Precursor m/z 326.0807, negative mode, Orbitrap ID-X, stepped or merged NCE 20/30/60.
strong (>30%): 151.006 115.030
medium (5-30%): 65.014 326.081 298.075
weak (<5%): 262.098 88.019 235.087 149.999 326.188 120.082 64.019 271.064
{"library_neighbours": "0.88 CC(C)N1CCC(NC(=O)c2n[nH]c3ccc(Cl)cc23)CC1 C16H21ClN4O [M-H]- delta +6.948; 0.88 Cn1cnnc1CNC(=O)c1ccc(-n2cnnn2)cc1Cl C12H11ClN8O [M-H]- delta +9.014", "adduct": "[M-H]-", "formula": "C16H14ClN5O", "name": "2-chloro-N-(3,5-dimethylphenyl)-4-(1H-1,2,3,4-tetrazol-1-yl)benzamide", "smiles": "c1(C)cc(C)cc(NC(=O)c2ccc(-n3cnnn3)cc2Cl)c1"}
